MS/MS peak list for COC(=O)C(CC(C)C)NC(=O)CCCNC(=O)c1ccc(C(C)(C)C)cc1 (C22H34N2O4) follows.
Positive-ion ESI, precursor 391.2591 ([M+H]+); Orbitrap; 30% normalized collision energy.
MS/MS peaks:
[
149.0233 0.06
161.0960 1.00 (C11H13O+)
213.1599 0.13 (C11H21N2O2+)
214.1442 0.07 (C11H20NO3+)
246.1491 0.06 (C15H20NO2+)
]
